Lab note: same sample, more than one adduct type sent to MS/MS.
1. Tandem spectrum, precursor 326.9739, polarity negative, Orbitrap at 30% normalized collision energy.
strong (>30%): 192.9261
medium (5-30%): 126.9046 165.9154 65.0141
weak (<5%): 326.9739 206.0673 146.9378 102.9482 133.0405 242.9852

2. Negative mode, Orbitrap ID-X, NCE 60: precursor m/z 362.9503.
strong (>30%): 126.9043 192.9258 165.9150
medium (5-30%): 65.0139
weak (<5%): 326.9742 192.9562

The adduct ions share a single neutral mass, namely 327.9812 from 326.9739 as [M-H]-; 327.9809 from 362.9503 as [M+Cl]-.
{"formula": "C10H9IN4O", "fragments": "from the [M-H]- precursor, 192.9261 C3H2IN2-, 126.9046 I-, 65.0141 C3HN2-", "smiles": "O=C(NCc1ccccn1)c1[nH]ncc1I", "name": "4-iodo-N-(2-pyridinylmethyl)-1H-pyrazole-3-carboxamide"}
